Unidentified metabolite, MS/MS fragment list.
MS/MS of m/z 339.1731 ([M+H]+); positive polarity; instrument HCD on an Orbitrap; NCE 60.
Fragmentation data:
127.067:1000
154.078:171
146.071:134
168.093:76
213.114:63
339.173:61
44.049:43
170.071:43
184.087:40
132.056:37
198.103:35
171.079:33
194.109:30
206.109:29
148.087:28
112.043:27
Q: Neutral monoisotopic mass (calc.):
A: 338.1655
Q: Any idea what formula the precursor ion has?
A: C18H20FN6+
Q: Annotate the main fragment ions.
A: 213.114 C12H13N4+; 184.087 C11H10N3+; 170.071 C10H8N3+; 168.093 C8H11FN3+; 154.078 C7H9FN3+; 146.071 C8H8N3+; 127.067 C6H8FN2+; 44.049 C2H6N+
Q: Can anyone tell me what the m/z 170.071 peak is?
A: C10H8N3+
Q: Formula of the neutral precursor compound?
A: C18H19FN6
Q: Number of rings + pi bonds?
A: 12
Q: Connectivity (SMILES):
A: CCc1ncnc(N2CC3CN(c4ccc(C#N)nc4)CC3C2)c1F
